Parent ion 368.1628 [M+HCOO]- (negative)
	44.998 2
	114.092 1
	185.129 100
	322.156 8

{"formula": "C16H22FN3O3", "smiles": "CCNC(=O)NC1CCCC(OC(=O)Nc2ccc(F)cc2)C1", "instrument": "Orbitrap ID-X", "collision_energy": "NCE 20%"}
